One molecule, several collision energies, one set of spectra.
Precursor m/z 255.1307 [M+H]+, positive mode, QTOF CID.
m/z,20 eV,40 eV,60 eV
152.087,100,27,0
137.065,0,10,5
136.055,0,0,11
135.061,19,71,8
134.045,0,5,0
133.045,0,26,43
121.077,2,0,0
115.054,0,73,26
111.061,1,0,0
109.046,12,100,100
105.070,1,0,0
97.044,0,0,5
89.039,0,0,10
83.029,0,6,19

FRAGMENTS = 152.087 C9H11FN+; 136.055 C8H7FN+; 133.045 C9H6F+; 115.054 C9H7+; 89.039 C4H6FO+
FORMULA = C13H16F2N2O
SMILES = O=C(NCCCF)NC1CC1c1cccc(F)c1
